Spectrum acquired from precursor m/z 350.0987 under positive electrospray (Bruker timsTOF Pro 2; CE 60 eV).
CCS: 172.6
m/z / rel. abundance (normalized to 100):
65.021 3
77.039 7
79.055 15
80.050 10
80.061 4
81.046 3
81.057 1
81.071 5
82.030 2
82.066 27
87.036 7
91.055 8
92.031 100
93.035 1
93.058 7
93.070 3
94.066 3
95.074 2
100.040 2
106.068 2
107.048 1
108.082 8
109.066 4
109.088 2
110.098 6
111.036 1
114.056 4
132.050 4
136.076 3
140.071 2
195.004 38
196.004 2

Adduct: [M+H]+
Formula: C13H17F2N3O4S
What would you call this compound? 6-{[1-(2,2-difluoroethyl)-1H-pyrazol-4-yl]sulfonyl}-6-azaspiro[2.5]octane-1-carboxylic acid
Give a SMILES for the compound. O=C(O)C1CC12CCN(S(=O)(=O)c1cnn(CC(F)F)c1)CC2
